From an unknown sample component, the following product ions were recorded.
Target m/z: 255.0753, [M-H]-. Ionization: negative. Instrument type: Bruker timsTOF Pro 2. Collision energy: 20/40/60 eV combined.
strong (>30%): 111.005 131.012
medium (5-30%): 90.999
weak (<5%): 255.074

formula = C12H11F3N2O
groups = amide; nitrile; benzene ring; aryl fluoride
smiles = CCC(CC#N)NC(=O)c1cc(F)c(F)cc1F
name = N-(1-cyanobutan-2-yl)-2,4,5-trifluorobenzamide
